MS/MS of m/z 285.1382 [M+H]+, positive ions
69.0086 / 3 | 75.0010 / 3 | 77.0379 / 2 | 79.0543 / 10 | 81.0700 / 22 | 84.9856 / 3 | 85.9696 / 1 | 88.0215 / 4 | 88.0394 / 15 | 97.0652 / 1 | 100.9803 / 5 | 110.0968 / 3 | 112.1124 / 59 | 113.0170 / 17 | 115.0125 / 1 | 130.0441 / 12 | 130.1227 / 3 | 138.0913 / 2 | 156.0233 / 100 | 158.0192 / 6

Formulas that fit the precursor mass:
C12H20N4O2S (+0.8 ppm), C7H21ClN8S (+3.8 ppm), C7H15F3N8O (-4.1 ppm), C11H25ClN2O2S (-5.6 ppm), C13H21N2O3P (+6.8 ppm); 25 CHNOPSFCl formulas within 10 ppm
Write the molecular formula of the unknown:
C12H20N4O2S
Structure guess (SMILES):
N(C)(CC1(O)CCCC1)C(=O)Nc1nnc(CC)s1
Instrument:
Bruker timsTOF Pro 2
CE:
40 eV
Collision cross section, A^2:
165.0
